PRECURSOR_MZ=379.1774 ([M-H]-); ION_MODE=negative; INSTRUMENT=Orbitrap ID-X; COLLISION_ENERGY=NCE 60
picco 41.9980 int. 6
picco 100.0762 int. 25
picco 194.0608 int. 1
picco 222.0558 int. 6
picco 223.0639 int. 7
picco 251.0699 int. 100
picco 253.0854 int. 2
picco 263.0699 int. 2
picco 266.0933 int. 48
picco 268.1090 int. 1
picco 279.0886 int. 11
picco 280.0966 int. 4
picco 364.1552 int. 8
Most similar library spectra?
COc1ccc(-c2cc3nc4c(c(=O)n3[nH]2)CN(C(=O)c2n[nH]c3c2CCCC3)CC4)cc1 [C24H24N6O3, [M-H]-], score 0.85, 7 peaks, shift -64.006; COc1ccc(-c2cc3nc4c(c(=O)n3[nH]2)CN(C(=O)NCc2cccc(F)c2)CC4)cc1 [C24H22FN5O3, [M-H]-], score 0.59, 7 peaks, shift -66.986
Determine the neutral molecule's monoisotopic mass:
380.1848
Formula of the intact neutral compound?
C21H24N4O3
Deduce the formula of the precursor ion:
C21H23N4O3-
Exercise: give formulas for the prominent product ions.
364.1552 C20H20N4O3-; 279.0886 C15H11N4O2-; 266.0933 C15H12N3O2-; 100.0762 C5H10NO-; 41.9980 CNO-
Top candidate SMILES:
COc1ccc(-c2cc3nc4c(c(=O)n3[nH]2)CN(C(=O)CC(C)C)CC4)cc1
